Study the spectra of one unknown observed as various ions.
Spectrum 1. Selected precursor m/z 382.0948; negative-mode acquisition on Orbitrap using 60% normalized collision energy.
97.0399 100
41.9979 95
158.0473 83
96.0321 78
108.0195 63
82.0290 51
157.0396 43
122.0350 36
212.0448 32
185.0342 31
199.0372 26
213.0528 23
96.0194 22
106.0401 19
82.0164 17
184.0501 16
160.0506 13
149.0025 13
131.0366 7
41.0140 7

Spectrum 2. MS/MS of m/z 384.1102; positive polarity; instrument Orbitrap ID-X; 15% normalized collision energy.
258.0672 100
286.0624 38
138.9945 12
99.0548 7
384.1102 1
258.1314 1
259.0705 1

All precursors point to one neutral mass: 383.1021 from 382.0948 as [M-H]-, 383.1029 from 384.1102 as [M+H]+.
Neutral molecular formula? C20H18ClN3O3
Product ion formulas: from the [M+H]+ precursor, 286.0624 C16H13ClNO2+, 258.0672 C15H13ClNO+, 138.9945 C7H4ClO+, 99.0548 C4H7N2O+
Connectivity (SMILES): Cc1cc(NC(=O)C(Cc2ccccc2)NC(=O)c2ccccc2Cl)no1
